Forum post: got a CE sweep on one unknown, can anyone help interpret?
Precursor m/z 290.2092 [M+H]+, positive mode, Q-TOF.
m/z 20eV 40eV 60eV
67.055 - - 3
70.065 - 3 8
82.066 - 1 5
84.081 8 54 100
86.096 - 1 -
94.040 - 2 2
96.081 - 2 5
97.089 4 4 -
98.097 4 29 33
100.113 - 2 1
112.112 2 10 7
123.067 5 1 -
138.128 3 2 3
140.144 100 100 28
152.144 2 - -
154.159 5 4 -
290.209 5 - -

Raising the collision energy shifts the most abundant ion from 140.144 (C9H18N+) to 84.081 (C5H10N+).
1. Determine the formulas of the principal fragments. 140.144 C9H18N+, 98.097 C6H12N+, 84.081 C5H10N+
2. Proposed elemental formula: C14H23N7
3. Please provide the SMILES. CCCCN1CCCCC1CNc1ccc2nnnn2n1
